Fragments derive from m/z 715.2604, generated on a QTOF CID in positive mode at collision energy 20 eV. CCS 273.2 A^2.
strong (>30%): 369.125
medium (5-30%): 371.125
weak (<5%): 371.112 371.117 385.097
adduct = [2M+Na]+
formula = C18H22N2O3S
